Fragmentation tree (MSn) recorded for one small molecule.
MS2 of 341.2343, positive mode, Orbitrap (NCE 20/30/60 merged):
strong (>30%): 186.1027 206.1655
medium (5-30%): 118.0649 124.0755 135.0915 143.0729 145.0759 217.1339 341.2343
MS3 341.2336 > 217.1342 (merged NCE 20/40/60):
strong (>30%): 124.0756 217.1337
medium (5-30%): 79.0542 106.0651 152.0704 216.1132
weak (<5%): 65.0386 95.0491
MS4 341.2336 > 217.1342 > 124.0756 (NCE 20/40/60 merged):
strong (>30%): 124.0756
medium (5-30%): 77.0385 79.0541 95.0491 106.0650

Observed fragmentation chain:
C20H29N4O+ -(C7H12N2)-> C13H17N2O+ -(C6H7N)-> C7H10NO+
ADDUCT	[M+H]+
FORMULA	C20H28N4O
SMILES	Cc1cc(C)n(-c2ccc(CNC3CCCC34CCOCC4)cn2)n1
